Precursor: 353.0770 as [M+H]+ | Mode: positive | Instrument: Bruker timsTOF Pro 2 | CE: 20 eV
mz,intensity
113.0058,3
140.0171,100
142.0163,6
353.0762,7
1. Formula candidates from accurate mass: C16H14F2N2O3S (+1.1 ppm), C19H8N6O2 (-3.3 ppm), C17H7F3N6 (+3.7 ppm); 137 CHNOPSFCl formulas within 10 ppm
2. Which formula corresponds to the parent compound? C16H14F2N2O3S
3. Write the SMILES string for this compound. Fc1ccc(F)c2c1OC1CN(Cc3cc(C(N)=O)cs3)CC1O2
